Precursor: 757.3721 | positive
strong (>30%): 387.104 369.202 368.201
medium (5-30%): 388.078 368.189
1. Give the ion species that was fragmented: [2M+Na]+
2. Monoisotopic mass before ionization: 367.1896
3. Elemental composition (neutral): C21H25N3O3
4. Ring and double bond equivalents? 11
5. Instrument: Bruker timsTOF Pro 2
6. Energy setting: 20 eV
7. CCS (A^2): 260.0
